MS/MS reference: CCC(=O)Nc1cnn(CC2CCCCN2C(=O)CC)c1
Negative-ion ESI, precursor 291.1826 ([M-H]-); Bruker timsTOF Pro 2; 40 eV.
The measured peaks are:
93.0460/8(C5H5N2-) 108.0208/100(C4H2N3O-) 108.0804/4(C7H10N-) 137.0585/12 138.0671/32(C6H8N3O-) 139.0657/9 150.0671/17(C7H8N3O-)
